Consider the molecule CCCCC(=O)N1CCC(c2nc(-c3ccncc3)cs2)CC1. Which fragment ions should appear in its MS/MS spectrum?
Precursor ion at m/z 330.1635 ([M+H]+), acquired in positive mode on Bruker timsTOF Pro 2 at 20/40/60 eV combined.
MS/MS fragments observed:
82.0664 2 C5H8N+
104.0503 6 C7H6N+
136.0227 9 C7H6NS+
163.0331 6 C8H7N2S+
189.0490 15 C10H9N2S+
201.0490 2 C11H9N2S+
203.0646 12 C11H11N2S+
229.0804 12 C13H13N2S+
244.0913 7 C13H14N3S+
246.1070 52 C13H16N3S+
330.1656 100 C18H24N3OS+
Ion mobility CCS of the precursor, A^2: 184.9
